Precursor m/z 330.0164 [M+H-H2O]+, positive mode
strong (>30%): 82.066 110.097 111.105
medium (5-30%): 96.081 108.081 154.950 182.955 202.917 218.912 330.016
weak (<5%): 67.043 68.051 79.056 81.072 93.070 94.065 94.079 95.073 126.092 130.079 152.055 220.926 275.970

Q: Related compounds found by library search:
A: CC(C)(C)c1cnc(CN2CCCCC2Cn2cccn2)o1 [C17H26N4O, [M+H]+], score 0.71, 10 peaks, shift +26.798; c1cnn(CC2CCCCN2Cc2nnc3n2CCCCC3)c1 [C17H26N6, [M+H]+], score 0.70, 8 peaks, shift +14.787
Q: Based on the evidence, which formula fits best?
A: C13H18BrNO3S
Q: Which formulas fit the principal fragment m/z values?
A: 218.912 C6H4BrO2S+, 202.917 C6H4BrOS+, 111.105 C7H13N+, 110.097 C7H12N+, 82.066 C5H8N+
Q: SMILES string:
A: CC(C)(O)CN(C1CC1)S(=O)(=O)c1ccccc1Br
Q: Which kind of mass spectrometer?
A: Bruker timsTOF Pro 2
Q: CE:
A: 20 eV
Q: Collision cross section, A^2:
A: 152.6
